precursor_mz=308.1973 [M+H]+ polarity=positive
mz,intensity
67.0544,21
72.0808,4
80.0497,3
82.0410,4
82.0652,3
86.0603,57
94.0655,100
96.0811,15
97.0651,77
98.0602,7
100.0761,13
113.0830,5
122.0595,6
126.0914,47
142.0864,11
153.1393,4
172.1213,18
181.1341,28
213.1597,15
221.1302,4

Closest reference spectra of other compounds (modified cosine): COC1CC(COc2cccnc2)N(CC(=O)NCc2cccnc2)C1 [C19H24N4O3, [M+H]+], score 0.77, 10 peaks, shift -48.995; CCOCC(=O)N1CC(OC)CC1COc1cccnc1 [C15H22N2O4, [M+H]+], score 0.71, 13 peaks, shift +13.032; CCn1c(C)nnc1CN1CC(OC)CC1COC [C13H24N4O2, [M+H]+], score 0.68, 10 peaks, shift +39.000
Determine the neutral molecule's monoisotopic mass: 307.1896
Empirical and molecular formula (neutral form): C16H25N3O3
Compute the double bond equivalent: 6
Which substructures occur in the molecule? amide, methoxy, tertiary amine, pyridine, pyrrolidine
Structure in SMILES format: CCCNC(=O)CN1CC(OC)CC1COc1cccnc1
Which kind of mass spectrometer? Bruker timsTOF Pro 2
Collision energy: 40 eV
Collision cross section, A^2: 170.8
